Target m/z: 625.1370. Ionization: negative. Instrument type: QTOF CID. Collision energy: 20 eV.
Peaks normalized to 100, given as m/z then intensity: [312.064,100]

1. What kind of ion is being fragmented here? [2M-H]-
2. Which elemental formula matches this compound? C14H16ClNO5
3. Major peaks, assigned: 312.064 C14H15ClNO5-
